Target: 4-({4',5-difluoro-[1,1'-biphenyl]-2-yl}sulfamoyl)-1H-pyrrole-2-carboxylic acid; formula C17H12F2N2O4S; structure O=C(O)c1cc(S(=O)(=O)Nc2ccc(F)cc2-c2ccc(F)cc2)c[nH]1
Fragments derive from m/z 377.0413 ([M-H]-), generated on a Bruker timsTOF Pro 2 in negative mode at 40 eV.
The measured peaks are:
peak_mz RA annotation
81.022 5 C4H3NO-
109.017 2 C5H3NO2-
128.990 12
202.047 100 C12H6F2N-
204.063 9 C12H8F2N-
229.059 8
CCS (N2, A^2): 174.0
